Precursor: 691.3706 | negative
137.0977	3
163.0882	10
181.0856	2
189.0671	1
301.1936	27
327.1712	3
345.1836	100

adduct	[2M-H]-
formula	C19H26N2O4
smiles	CNC(=O)c1ccc(C)c(NC(=O)CC2(CC(=O)O)CCCCC2)c1
name	2-[1-({[2-methyl-5-(methylcarbamoyl)phenyl]carbamoyl}methyl)cyclohexyl]acetic acid
instrument	Bruker timsTOF Pro 2
collision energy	stepped 20/40/60 eV
ccs	262.5
